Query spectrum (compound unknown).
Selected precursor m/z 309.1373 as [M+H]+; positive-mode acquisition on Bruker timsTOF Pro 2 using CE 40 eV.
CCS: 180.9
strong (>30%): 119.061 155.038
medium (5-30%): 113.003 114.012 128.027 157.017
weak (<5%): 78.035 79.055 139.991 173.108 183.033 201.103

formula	C16H21ClN2O2
smiles	CCOC1CC(NC(=O)c2ccncc2Cl)C12CCCC2
